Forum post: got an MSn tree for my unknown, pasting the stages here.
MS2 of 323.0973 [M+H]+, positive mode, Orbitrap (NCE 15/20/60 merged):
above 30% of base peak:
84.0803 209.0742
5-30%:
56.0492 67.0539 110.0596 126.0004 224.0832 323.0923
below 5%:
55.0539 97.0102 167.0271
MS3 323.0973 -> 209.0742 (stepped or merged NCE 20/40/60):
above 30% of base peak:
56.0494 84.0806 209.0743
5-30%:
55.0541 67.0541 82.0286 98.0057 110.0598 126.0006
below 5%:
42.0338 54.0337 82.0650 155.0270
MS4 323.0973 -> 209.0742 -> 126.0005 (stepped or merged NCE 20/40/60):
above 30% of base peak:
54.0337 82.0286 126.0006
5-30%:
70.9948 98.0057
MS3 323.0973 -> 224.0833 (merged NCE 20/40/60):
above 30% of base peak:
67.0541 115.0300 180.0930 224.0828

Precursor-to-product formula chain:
C14H16FN4O2S+ -(C4H3FN2O)-> C10H13N2OS+ -(C5H9N)-> C5H4NOS+
C14H16FN4O2S+ -(C4H5NS)-> C10H11FN3O2+
formula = C14H15FN4O2S
smiles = O=C(Nc1cccs1)N1CCCC(Oc2ncc(F)cn2)C1
